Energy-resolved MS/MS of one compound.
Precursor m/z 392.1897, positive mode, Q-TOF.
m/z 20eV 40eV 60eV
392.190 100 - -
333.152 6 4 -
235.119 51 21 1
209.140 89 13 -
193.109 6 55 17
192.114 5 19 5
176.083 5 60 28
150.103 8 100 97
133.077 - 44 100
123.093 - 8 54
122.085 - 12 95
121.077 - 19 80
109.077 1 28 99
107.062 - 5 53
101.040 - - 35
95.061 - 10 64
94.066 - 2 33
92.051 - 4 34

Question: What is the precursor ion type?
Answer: [M+H]+
Question: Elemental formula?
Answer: C19H23F2N5O2
Question: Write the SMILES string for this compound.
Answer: C(CNC(=O)N1CC(NC(C)=O)C(c2ccnn2C)C1)c1cc(F)ccc1F
